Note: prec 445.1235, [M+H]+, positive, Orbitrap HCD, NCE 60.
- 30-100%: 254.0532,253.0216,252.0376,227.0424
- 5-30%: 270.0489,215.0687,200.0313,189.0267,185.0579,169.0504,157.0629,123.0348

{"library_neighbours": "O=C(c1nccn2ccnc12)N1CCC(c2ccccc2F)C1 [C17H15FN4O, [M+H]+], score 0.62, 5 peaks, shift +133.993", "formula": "C20H15F3N6O3", "precursor_ion": "C20H16F3N6O3+", "rdbe": "15", "smiles": "n1(CC(=O)N(C)c2ccccc2)cnc2c(nnn2-c2ccc(OC(F)(F)F)cc2)c1=O"}
